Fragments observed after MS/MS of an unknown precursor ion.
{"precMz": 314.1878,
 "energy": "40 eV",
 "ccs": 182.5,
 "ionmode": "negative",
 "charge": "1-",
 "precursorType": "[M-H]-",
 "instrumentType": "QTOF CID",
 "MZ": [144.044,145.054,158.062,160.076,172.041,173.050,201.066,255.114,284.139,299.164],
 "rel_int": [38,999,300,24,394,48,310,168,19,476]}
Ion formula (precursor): C18H24N3O2-. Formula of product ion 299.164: C17H21N3O2-. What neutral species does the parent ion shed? CH3 (a methyl radical) to 299.164. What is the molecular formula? C18H25N3O2. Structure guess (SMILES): COc1ccc2[nH]c(C)c(C(=O)NCC(C3CC3)N(C)C)c2c1.
